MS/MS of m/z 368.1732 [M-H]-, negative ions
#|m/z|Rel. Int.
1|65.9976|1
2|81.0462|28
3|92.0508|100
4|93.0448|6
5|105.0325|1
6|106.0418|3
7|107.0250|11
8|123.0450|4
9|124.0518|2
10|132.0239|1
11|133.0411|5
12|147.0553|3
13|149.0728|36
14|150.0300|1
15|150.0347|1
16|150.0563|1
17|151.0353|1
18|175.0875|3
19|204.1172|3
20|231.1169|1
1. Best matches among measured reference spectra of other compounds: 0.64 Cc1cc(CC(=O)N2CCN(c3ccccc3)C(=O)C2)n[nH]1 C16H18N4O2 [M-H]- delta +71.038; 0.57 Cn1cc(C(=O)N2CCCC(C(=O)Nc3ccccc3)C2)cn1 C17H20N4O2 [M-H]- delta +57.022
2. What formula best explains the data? C19H23N5O3
3. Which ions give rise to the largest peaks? 149.0728 C8H9N2O-, 92.0508 C6H6N-, 81.0462 C4H5N2-
4. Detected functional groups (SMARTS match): amide, tertiary amine, benzene ring, piperidine
5. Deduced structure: NC(=O)c1cc(NC(=O)C2CCCN(CC(=O)Nc3ccccc3)C2)c[nH]1
6. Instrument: Bruker timsTOF Pro 2
7. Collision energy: 60 eV
8. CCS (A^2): 191.8
